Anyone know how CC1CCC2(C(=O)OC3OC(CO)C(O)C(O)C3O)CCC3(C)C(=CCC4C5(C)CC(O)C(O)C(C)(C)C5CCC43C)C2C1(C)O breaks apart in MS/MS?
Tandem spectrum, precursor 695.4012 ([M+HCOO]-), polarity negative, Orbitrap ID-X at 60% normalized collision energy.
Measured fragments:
[
• 469.3313 (100)
• 487.3410 (73)
• 59.0135 (40)
• 423.3253 (36)
• 393.3138 (31)
• 71.0499 (31)
• 427.3206 (29)
• 58.0057 (29)
• 467.3162 (29)
• 44.9979 (26)
• 437.3060 (25)
]
